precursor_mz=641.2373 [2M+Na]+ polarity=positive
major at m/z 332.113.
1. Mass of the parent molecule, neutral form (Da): 309.1237
2. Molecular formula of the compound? C13H16FN5O3
3. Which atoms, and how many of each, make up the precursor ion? C26H32F2N10NaO6+
4. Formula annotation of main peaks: 332.113 C13H16FN5NaO3+
5. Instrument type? Bruker timsTOF Pro 2
6. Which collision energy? 40 eV
7. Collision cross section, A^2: 242.0
